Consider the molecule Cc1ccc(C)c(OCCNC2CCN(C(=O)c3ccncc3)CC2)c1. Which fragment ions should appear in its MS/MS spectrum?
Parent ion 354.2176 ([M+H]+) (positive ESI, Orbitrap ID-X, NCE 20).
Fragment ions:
ions = {84.0807: (3, "C5H10N+"), 106.0289: (20, "C6H4NO+"), 135.0554: (2, "C7H7N2O+"), 177.1026: (23, "C10H13N2O+"), 178.1230: (14, "C11H16NO+"), 189.1025: (100, "C11H13N2O+"), 232.1451: (94, "C13H18N3O+"), 354.2180: (77, "C21H28N3O2+")}
